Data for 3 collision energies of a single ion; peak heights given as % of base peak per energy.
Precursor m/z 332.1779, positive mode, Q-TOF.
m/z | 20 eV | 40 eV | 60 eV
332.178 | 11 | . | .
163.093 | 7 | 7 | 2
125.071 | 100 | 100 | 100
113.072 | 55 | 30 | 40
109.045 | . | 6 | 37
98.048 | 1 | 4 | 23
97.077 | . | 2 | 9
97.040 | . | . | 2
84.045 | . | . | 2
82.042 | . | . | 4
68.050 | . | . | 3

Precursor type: [M+H]+
Suggest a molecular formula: C18H22FN3O2
Which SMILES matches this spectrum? COc1nn(C)cc1CNC(=O)C1(c2ccc(F)cc2)CCCC1
